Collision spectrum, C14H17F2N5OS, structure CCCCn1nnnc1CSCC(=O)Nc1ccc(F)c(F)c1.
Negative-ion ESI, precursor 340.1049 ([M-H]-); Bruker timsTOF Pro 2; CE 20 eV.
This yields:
{"Mz": [83.991, 97.078, 128.032, 157.080, 160.004, 170.042, 214.013, 255.076, 297.088, 306.117, 340.104],
 "abundance": [2, 6, 100, 11, 10, 16, 6, 8, 10, 53, 83],
 "assignment": ["C3H2NS-", "", "C6H4F2N-", "", "", "", "", "", "", "", "C14H16F2N5OS-"]}
